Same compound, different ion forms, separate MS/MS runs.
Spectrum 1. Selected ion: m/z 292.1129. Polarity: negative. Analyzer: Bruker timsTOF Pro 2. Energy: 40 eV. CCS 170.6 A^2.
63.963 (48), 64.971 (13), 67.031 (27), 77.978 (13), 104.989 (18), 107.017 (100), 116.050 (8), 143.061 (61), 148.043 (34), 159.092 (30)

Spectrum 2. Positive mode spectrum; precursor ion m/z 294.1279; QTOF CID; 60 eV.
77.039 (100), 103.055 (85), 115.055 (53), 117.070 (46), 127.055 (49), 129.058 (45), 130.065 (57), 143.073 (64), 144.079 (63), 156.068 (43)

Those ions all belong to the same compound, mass 293.1202 from 292.1129 as [M-H]-; 293.1206 from 294.1279 as [M+H]+.
{"formula": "C14H19N3O2S", "fragments": "from the [M+H]+ precursor, 156.068 C10H8N2+; 103.055 C8H7+; 77.039 C6H5+", "smiles": "O=S(=O)(CCC)NC(C)c1cccc(-n2cccn2)c1"}
